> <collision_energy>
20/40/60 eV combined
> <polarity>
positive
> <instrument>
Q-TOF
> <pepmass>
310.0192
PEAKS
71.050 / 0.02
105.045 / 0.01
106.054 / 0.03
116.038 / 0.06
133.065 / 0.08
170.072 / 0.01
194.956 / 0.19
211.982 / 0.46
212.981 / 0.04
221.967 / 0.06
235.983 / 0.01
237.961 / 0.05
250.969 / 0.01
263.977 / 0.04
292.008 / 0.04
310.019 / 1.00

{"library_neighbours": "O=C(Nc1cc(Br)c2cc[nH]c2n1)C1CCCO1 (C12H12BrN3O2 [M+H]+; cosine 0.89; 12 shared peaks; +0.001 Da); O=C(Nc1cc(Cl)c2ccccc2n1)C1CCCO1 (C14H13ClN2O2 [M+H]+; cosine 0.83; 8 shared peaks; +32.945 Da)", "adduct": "[M+H]+", "formula": "C12H12BrN3O2", "fragments": "221.967 C8H5BrN3+; 211.982 C7H7BrN3+; 194.956 C7H4BrN2+", "smiles": "O=C(Nc1ncc2[nH]ccc2c1Br)C1CCCO1"}
